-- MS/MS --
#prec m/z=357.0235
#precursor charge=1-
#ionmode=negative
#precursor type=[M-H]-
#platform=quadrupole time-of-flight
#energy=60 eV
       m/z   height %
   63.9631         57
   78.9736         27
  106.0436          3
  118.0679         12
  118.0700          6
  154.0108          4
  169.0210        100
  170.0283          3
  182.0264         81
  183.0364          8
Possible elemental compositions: C15H16Cl2N2O2S (-0.5 ppm), C10H6F3N8O2P (+1.2 ppm), C9H13F2N4O5PS (-1.3 ppm); 173 CHNOPSFCl formulas within 10 ppm. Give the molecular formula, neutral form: C15H16Cl2N2O2S. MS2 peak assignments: 170.0283 C7H8NO2S-, 118.0679 C8H8N-, 78.9736 HNO2S-, 63.9631 O2S-. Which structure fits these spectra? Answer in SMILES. NS(=O)(=O)c1ccc(CCNCc2c(Cl)cccc2Cl)cc1.
